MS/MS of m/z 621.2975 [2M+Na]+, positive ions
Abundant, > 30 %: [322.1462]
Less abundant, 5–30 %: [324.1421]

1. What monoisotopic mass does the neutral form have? 299.1555
2. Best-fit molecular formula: C15H25NO3S
3. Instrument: Bruker timsTOF Pro 2
4. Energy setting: 40 eV
5. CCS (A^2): 244.7
